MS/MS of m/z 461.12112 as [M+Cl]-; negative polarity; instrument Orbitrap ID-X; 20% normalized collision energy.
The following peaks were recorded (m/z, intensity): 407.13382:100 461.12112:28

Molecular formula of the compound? C20H26O10. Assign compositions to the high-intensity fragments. 407.13382 C20H23O9-. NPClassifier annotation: Terpenoids / Triterpenoids / Quassinoids. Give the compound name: yadanziolide A. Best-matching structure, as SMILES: CC1=CC(=O)C(O)C2(C)C1CC1OC(=O)C(O)C3(O)C4(CO)OCC13C2C(O)C4O. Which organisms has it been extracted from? Brucea javanica, Brucea mollis.
